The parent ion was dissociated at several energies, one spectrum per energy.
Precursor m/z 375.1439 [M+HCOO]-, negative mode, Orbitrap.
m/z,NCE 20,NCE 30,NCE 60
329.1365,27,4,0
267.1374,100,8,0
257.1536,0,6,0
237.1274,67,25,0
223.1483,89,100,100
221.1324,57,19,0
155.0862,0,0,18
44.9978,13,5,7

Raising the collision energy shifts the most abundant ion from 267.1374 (C18H19O2-) to 223.1483 (C17H19-).
{"formula": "C19H22O5", "class": "Prenol lipids / Terpene lactones", "smiles": "C1(=C)CC23CC1CCC2C1=CC2OC(=O)C(C)(C2O)C1C3C(=O)O", "name": "13-Deoxy-Isogibberellic acid", "reported_from": "Spinacia oleracea"}
